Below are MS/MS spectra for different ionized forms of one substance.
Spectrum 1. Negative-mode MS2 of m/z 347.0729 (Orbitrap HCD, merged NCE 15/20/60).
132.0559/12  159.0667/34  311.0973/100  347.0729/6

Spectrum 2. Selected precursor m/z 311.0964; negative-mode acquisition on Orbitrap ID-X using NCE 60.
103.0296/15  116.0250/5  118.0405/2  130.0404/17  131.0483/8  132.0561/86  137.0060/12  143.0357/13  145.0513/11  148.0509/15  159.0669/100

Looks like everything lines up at 312.1035 from 347.0729 as [M+Cl]-, 312.1037 from 311.0964 as [M-H]- neutral.
FORMULA	C16H16N4OS
FRAGMENTS	from the [M+Cl]- precursor, 311.0973 C16H15N4OS-, 159.0667 C8H7N4-, 132.0559 C7H6N3-
SMILES	CSc1ccc(C(O)CNc2ncnc3ncccc23)cc1
